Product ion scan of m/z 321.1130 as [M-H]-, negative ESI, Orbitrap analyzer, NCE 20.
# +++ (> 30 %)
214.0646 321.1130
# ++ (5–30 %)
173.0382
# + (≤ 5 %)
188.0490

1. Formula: C13H18N6O2S
2. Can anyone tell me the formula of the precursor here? C13H17N6O2S-
3. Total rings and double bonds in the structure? 8
4. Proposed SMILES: O=S(=O)(NC1CN(c2cnccn2)C1)c1c(C)nn(C)c1C
